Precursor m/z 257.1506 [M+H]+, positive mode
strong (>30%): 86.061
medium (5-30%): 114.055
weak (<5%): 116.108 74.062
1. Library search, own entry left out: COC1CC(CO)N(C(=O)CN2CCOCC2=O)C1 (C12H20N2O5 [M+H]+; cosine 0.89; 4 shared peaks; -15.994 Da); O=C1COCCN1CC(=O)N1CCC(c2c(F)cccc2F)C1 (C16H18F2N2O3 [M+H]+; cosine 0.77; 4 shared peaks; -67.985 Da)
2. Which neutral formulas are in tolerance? C12H20N2O4 (+4.0 ppm), C10H22F2N2OS (+4.8 ppm), C10H17FN6O (-5.7 ppm), C13H21FN2S (+9.3 ppm); 10 CHNOPSFCl formulas within 10 ppm
3. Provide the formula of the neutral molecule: C12H20N2O4
4. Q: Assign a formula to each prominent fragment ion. 114.055 C5H8NO2+; 86.061 C4H8NO+
5. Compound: 4-[2-(6-methyl-1,4-oxazepan-4-yl)-2-oxoethyl]morpholin-3-one
6. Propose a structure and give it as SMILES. C1OCCN(CC(=O)N2CCOCC(C)C2)C1=O
7. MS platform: Bruker timsTOF Pro 2
8. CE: 60 eV
